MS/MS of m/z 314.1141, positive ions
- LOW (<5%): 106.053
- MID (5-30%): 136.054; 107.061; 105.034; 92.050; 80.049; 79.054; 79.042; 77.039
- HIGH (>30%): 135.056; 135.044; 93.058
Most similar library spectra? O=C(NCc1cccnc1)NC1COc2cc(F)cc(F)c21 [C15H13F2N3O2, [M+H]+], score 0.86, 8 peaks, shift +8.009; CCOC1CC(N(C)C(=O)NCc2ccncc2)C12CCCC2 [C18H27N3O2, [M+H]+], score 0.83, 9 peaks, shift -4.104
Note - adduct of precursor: [M+H]+
Possible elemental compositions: C8H17ClFN7O3 (+0.9 ppm), C16H15N3O4 (+1.8 ppm), C7H14F3N9S (+7.4 ppm); 45 CHNOPSFCl formulas within 10 ppm
Assigned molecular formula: C16H15N3O4
Interpreted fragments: 135.056 C7H7N2O+, 135.044 C8H7O2+, 107.061 C6H7N2+, 93.058 C6H7N+, 77.039 C6H5+
List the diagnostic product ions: 135.044 = methylenedioxybenzyl or methoxybenzoyl; 77.039 = phenyl
Molecular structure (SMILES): O=C(NCc1ccncc1)C(=O)NCc1ccc2c(c1)OCO2
Instrument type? Bruker timsTOF Pro 2
Energy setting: 60 eV
CCS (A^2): 187.3
